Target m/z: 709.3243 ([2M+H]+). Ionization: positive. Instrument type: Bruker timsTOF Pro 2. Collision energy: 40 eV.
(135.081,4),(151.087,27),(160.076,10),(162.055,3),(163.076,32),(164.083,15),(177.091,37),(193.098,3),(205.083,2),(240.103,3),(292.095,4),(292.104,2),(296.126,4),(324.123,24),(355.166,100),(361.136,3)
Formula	C20H22N2O4
Fragments	355.166 C20H23N2O4+, 177.091 C11H13O2+, 163.076 C10H11O2+
Rdbe	11
Smiles	C=CCc1cc(OC)ccc1OCC(=O)Nc1cccc(C(=O)NC)c1
